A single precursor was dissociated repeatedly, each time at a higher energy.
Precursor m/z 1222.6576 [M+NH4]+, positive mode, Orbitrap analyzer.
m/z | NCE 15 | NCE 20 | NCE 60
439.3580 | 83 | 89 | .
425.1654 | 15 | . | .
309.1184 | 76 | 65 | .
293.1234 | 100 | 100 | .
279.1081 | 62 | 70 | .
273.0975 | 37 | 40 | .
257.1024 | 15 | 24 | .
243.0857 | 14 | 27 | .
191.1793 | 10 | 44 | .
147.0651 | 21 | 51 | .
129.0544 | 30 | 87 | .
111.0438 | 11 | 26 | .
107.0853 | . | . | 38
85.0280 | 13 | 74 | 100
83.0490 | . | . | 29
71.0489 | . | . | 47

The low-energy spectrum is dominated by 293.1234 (C12H21O8+), the high-energy spectrum by 85.0280 (C4H5O2+).
{"fragments": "425.1654 C17H29O12+; 309.1184 C12H21O9+; 293.1234 C12H21O8+; 279.1081 C11H19O8+; 273.0975 C12H17O7+; 243.0857 C11H15O6+; 147.0651 C6H11O4+; 129.0544 C6H9O3+", "formula": "C59H96O25", "smiles": "CC1OC(OC2C(CO)OC(OC(=O)C34CCC(C)(C)CC3C3=CCC5C6(C)CCC(OC7OCC(O)C(O)C7OC7OC(CO)C(O)C(O)C7OC7OC(C)C(O)C(O)C7O)C(C)(C)C6CCC5(C)C3(C)CC4)C(O)C2O)C(O)C(O)C1O"}
